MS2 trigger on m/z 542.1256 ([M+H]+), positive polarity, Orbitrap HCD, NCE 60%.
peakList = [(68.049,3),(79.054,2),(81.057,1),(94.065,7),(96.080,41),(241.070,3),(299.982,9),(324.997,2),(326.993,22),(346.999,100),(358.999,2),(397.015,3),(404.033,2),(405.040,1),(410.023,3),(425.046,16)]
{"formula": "C27H26BrF2N3O2", "groups": "carbamate; benzene ring; pyrrolidine; imidazole; aryl bromide", "smiles": "CC(C)(C)OC(=O)N1CC2(CC2)CC1c1ncc(-c2ccc3c(c2)C(F)(F)c2cc(Br)ccc2-3)[nH]1"}
